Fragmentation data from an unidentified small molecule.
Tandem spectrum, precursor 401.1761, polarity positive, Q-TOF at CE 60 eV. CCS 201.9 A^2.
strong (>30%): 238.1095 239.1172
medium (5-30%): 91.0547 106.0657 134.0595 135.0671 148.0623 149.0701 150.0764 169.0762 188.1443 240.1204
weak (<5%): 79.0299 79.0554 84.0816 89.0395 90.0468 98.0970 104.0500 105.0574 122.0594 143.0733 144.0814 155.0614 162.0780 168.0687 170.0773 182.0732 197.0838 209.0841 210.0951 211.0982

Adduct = [M+H]+
Formula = C19H24N6O2S
Smiles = S(=O)(=O)(c1ccc(CNc2ccc3nnc(C)n3n2)cc1)N1CCCC(C)C1
